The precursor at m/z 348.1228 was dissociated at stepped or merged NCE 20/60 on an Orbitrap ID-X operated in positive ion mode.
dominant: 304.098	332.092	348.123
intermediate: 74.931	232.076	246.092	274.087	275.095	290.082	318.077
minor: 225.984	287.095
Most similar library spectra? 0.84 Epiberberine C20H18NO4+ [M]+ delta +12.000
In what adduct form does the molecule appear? [M]+
Anyone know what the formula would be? C21H18NO4+
Write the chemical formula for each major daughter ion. 332.092 C20H14NO4+, 318.077 C19H12NO4+, 304.098 C19H14NO3+, 290.082 C18H12NO3+, 287.095 C19H13NO2+, 275.095 C18H13NO2+, 274.087 C18H12NO2+
Q: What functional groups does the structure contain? methoxy; benzene ring; pyridine
Structure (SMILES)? [n+]1(C)cc2cc(OC)c(OC)cc2c2ccc3cc4c(cc3c21)OCO4
Name: Nitidine
